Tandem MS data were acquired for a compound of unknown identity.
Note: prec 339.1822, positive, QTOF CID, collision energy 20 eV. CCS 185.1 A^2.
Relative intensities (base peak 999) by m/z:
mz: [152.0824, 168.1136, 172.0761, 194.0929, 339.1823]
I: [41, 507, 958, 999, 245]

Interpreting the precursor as [M+H]+ gives M = 339.1822 - 1.0073, i.e. 338.1749 Da.
39 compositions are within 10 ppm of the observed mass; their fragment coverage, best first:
C12H22N10S -0.1 ppm, 100%
C14H25F3N4S -0.8 ppm, 100%
C16H23FN4O3 -1.5 ppm, 100%
C19H22N4O2 +1.9 ppm, 100%
C14H23ClN8 +4.4 ppm, 100%
Fragment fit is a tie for C19H22N4O2 and C12H22N10S. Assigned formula C19H22N4O2 (+1.9 ppm, RDBE 11).
So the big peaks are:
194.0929 C9H12N3O2+, loss of C10H11N
172.0761 C11H10NO+, loss of C8H13N3O
168.1136 C8H14N3O+, loss of C11H9NO
152.0824 C7H10N3O+, loss of C12H13NO
Structural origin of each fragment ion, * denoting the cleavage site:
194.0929 *C(=O)N1CCCC(c2noc(C)n2)C1
172.0761 *C(=O)c1cc2c(C)cc(C)cc2[nH]1
168.1136 *N1CCCC(c2noc(C)n2)C1
152.0824 *c1nc(C2CCCN(*)C2)no1
Confirmed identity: 4,6-dimethyl-2-[3-(5-methyl-1,2,4-oxadiazol-3-yl)piperidine-1-carbonyl]-1H-indole, C19H22N4O2, Cc1cc(C)c2cc(C(=O)N3CCCC(c4noc(C)n4)C3)[nH]c2c1
